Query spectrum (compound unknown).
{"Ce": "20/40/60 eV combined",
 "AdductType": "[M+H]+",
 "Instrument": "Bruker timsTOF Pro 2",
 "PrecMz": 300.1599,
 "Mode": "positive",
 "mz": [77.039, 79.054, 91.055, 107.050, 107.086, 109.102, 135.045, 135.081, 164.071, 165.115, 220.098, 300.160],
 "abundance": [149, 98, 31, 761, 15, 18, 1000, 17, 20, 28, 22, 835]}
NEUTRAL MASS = 299.1521
PRECURSOR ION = C18H22NO3+
FRAGMENTS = 135.045 C8H7O2+; 107.050 C7H7O+; 91.055 C7H7+; 79.054 C6H7+; 77.039 C6H5+
DIAGNOSTIC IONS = 91.055 = benzyl/tropylium; 77.039 = phenyl
FORMULA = C18H21NO3
RDBE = 9
GROUPS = carboxylic acid; amide; benzene ring
SMILES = c1cc(CN(C)C(=O)C2C3C4CCC(C4)C23)ccc1C(=O)O
